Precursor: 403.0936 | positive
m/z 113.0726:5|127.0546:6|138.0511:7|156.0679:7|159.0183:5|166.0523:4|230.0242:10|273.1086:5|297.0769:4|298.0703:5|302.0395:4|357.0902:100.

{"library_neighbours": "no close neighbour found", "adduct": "[M+Na]+", "candidate_formulas": "C17H20N2O6S (+0.5 ppm), C11H23Cl2FN4O5 (+3.8 ppm), C12H22Cl2N8S (-5.6 ppm), C10H21FN2O12 (-9.1 ppm); 160 CHNOPSFCl formulas within 10 ppm", "formula": "C17H20N2O6S", "fragments": "357.0902 C16H18N2NaO4S+; 127.0546 C10H7+; 113.0726 C5H9N2O+", "groups": "carboxylic acid; amide; alcohol; sulfonamide; benzene ring", "name": "2-hydroxy-2-methyl-3-[3-(naphthalene-2-sulfonamido)propanamido]propanoic acid", "smiles": "CC(O)(CNC(=O)CCNS(=O)(=O)c1ccc2ccccc2c1)C(=O)O", "instrument": "Bruker timsTOF Pro 2", "collision_energy": "40 eV", "ccs": "188.0"}
